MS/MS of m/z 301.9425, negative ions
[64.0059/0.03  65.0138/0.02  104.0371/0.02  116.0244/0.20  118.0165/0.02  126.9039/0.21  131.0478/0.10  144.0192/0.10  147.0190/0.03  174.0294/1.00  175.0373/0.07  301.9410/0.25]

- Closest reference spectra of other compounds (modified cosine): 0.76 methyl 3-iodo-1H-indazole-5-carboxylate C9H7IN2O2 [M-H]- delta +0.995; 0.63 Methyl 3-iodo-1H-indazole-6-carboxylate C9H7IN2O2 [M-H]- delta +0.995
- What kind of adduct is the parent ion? [M-H]-
- What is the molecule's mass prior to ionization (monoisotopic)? 302.9505
- Elemental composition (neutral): C8H6IN3O2
- What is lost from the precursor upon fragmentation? HI (hydrogen iodide) to 174.0294
- Suggested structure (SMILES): c1(I)[nH]nc2ncc(C(=O)OC)cc12
- Can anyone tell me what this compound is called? METHYL 3-IODO-1H-PYRAZOLO[3,4-B]PYRIDINE-5-CARBOXYLATE
- Which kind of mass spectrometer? Orbitrap ID-X
- Which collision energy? 30% (normalized)
